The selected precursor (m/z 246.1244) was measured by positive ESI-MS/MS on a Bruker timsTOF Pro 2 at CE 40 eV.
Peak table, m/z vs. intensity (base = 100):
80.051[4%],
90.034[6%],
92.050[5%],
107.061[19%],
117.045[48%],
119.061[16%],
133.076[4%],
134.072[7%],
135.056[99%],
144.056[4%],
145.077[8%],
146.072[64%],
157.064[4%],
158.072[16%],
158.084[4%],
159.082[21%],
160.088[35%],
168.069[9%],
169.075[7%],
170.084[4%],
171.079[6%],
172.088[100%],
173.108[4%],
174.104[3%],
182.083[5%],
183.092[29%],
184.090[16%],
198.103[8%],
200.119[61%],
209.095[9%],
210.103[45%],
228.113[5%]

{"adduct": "[M+H]+", "formula": "C13H15N3O2", "smiles": "Cc1ccc(C#N)c(N2CCCC(C(=O)O)C2)n1"}
